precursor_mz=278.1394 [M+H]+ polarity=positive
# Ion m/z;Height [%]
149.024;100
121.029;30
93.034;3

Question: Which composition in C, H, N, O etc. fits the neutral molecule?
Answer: C15H19NO4
Question: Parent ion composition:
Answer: C15H20NO4+
Question: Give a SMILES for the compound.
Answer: CCOC1CCN(C(=O)c2ccc(C(=O)O)cc2)CC1
Question: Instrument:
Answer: Bruker timsTOF Pro 2
Question: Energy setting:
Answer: 40 eV
Question: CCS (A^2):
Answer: 167.3
